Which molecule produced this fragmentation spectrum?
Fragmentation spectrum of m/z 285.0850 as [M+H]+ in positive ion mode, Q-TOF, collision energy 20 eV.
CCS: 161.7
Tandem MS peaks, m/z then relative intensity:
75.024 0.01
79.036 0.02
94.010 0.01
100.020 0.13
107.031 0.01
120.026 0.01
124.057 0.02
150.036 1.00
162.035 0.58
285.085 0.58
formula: C13H11F3N2O2
smiles: O=C(c1cc2cc(F)ccc2[nH]1)N1CC(O)(C(F)F)C1
